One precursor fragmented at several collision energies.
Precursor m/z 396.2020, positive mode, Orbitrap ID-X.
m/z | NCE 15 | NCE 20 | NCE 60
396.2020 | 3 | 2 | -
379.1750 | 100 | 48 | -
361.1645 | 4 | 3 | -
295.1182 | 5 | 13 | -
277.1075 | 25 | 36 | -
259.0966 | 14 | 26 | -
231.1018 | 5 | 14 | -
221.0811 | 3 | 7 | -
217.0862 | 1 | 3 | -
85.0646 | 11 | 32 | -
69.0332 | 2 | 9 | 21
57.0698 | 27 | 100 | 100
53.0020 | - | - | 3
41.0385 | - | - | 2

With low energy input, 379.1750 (C20H27O7+) is the prominent product ion; with high energy input, 57.0698 (C4H9+) is.
adduct: [M+NH4]+
fragments: 379.1750 C20H27O7+; 295.1182 C15H19O6+; 277.1075 C15H17O5+; 259.0966 C15H15O4+; 231.1018 C14H15O3+; 85.0646 C5H9O+; 69.0332 C4H5O+; 57.0698 C4H9+
formula: C20H26O7
smiles: C=C1C(=O)OC2C1CC(=O)C(C)C(O)(C(=O)C=CC)C2OC(=O)C(C)CC
reported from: Ratibida columnifera
